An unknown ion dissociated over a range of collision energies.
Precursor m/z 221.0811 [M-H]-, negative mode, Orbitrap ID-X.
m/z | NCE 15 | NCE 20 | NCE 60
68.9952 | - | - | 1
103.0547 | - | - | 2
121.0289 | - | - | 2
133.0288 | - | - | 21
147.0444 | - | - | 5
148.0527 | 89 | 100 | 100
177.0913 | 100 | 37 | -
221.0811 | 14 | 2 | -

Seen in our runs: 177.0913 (C11H13O2-) tops the low-energy scan, 148.0527 (C9H8O2-) tops the high-energy scan.
1. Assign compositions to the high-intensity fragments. 177.0913 C11H13O2-, 148.0527 C9H8O2-, 133.0288 C8H5O2-
2. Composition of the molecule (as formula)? C12H14O4
3. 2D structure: CCOc1ccc2c(c1)CC(C(=O)O)CO2
